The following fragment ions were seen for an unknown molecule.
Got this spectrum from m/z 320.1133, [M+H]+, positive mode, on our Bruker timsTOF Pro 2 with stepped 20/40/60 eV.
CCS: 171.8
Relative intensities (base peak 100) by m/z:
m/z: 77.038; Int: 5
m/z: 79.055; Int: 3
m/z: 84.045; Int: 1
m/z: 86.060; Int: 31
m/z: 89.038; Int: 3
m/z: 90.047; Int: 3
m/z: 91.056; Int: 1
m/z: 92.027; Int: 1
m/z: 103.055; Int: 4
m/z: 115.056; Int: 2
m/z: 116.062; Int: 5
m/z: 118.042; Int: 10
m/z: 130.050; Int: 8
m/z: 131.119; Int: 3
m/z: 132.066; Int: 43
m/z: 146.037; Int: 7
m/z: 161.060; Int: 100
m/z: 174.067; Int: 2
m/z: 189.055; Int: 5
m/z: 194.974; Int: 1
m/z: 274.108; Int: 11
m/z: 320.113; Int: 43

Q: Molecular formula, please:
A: C16H17NO6
Q: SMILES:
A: COc1ccc2c(CC(=O)N3CCOC(C(=O)O)C3)coc2c1
